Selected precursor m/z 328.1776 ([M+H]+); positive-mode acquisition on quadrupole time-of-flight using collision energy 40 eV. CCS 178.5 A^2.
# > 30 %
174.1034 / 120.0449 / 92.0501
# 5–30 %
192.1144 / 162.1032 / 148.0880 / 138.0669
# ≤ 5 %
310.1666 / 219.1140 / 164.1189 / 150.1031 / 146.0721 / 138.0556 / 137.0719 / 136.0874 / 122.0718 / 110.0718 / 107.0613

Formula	C17H21N5O2
Name	N-{[(2R,5S)-5-(3-cyclopropyl-1H-1,2,4-triazol-5-yl)oxolan-2-yl]methyl}-2-methylpyridine-3-carboxamide
Smiles	Cc1ncccc1C(=O)NCC1CCC(c2nc(C3CC3)n[nH]2)O1
